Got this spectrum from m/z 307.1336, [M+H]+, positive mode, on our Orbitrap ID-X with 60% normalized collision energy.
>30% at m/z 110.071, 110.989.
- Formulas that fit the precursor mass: C13H18N6OS (+0.1 ppm), C13H24ClN2O2P (-0.2 ppm), C9H21ClF2N4O3 (-2.3 ppm), C18H20F2S (+3.1 ppm); 20 CHNOPSFCl formulas within 5 ppm
- Identify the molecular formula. C13H18N6OS
- What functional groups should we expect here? amide; thiophene
- Connectivity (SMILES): CN(C)c1nc(CNC(=O)c2ccsc2)nc(N(C)C)n1
